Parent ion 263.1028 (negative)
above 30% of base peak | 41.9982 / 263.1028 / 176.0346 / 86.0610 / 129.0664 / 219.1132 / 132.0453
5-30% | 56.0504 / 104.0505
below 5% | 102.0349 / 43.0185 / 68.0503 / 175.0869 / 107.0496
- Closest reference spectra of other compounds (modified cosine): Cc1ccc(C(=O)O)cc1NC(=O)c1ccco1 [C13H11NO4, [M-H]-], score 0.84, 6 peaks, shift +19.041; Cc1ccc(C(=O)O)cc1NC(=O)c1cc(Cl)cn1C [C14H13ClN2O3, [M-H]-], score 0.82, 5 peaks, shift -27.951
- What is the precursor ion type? [M-H]-
- Computed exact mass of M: 264.1110
- Candidate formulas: C8H17ClN6O2 (-0.3 ppm), C8H16F4N2O3 (+1.4 ppm), C14H17FN2S (+1.6 ppm), C13H16N2O4 (-3.5 ppm), C12H19F2O2P (+3.8 ppm); 8 CHNOPSFCl formulas within 5 ppm
- What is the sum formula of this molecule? C13H16N2O4
- Can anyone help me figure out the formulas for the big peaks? 219.1132 C12H15N2O2-, 176.0346 C9H6NO3-, 129.0664 C5H9N2O2-, 86.0610 C4H8NO-, 41.9982 CNO-
- Any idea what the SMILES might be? C(=O)(NCc1cccc(C(=O)O)c1)N1CCOCC1
- Instrument: Orbitrap ID-X, MSn scans merged into one pseudo-MS2
- Energy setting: stepped or merged NCE 20/30/40/60
